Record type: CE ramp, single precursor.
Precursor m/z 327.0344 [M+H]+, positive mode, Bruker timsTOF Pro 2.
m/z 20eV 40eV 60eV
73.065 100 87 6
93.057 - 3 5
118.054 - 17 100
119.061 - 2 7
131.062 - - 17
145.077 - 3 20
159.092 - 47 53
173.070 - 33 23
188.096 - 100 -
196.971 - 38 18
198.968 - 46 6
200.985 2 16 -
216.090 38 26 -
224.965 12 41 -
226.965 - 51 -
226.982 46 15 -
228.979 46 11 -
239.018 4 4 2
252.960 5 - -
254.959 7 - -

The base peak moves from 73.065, C4H9O+, at the lowest energy to 118.054, C7H6N2+, at the highest.
FRAGMENTS: 226.982 C8H8BrN2O+; 224.965 C8H6BrN2O+; 216.090 C12H12N2O2+; 196.971 C7H6BrN2+; 188.096 C11H12N2O+; 173.070 C10H9N2O+; 159.092 C10H11N2+; 131.062 C8H7N2+
FORMULA: C13H15BrN2O3
NAME: 6-bromo-4-(2-methoxybutanoyl)-1,2,3,4-tetrahydroquinoxalin-2-one
SMILES: CCC(OC)C(=O)N1CC(=O)Nc2ccc(Br)cc21
